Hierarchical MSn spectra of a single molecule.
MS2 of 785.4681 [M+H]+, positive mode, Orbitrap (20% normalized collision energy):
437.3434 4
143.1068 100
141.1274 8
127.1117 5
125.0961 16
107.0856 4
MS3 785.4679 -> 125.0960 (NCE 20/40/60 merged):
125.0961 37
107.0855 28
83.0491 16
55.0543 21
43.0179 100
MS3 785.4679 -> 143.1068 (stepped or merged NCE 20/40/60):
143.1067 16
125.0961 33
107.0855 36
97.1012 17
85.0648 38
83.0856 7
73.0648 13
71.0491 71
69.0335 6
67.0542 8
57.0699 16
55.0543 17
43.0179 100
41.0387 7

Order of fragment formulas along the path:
C41H69O14+ -(C33H56O13)-> C8H13O+
C41H69O14+ -(C33H54O12)-> C8H15O2+
Q: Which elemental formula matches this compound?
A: C41H68O14
Q: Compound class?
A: Steroidal glycosides
Q: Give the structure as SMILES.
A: CC(C)(O)C1CCC(C)(C2C(O)CC3(C)C4CC(O)C5C(C)(C)C(OC6OCC(O)C(O)C6OC6OC(CO)C(O)C(O)C6O)CCC56CC46CCC23C)O1
Q: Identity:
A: Astragaloside III
Q: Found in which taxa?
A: Astragalus mongholicus, Astragalus membranaceus, Astragalus sieversianus, Astragalus propinquus, among others
